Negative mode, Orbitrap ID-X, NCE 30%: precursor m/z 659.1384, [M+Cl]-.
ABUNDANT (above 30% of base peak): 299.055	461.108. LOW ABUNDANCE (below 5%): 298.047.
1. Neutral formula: C28H32O16
2. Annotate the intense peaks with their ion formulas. 461.108 C22H21O11-; 299.055 C16H11O6-; 298.047 C16H10O6-
3. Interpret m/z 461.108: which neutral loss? C6H11ClO5
4. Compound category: Phenylpropanoids and polyketides > Flavonoids > Flavonoid glycosides
5. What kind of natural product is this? Shikimates and Phenylpropanoids / Flavonoids
6. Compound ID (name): Complanatuside
7. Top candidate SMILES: COc1cc(O)c2c(=O)c(OC3OC(CO)C(O)C(O)C3O)c(-c3ccc(OC4OC(CO)C(O)C(O)C4O)cc3)oc2c1
8. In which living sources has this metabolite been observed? Astragalus complanatus, Anthyllis onobrychoides
